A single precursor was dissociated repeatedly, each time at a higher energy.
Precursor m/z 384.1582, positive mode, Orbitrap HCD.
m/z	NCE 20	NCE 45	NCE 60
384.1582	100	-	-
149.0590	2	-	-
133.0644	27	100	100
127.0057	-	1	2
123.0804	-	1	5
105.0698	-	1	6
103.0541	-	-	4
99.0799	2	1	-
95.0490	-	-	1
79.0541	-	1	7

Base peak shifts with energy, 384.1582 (C20H23ClN5O+) first, then 133.0644 (C9H9O+) at the top of the ramp.
- Which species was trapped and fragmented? [M+H]+
- Molecular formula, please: C20H22ClN5O
- Identify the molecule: 1-{6-CHLORO-[1,2,4]TRIAZOLO[4,3-A]PYRIDIN-3-YL}-4-(4-ETHYLBENZOYL)-1,4-DIAZEPANE
- Structure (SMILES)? CCc1ccc(C(=O)N2CCCN(c3nnc4ccc(Cl)cn34)CC2)cc1
